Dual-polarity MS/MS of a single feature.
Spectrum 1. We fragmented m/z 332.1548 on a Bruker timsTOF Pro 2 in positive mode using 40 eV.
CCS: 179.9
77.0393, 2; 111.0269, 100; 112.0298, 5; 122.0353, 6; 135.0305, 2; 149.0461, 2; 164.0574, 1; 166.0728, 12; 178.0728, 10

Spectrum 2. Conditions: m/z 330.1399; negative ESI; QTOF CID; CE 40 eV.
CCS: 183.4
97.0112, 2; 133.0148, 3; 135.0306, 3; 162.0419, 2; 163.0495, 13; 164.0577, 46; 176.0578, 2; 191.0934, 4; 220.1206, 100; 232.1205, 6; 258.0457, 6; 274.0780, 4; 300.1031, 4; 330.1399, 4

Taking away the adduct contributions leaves 331.1475 from 332.1548 as [M+H]+; 331.1472 from 330.1399 as [M-H]-.
1. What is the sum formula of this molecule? C16H21N5OS
2. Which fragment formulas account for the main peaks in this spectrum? from the [M+H]+ precursor, 178.0728 C7H8N5O+, 166.0728 C6H8N5O+, 111.0269 C6H7S+
3. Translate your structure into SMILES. c12cnn(C(C)(C)C)c1nc(N(C)Cc1sccc1C)[nH]c2=O
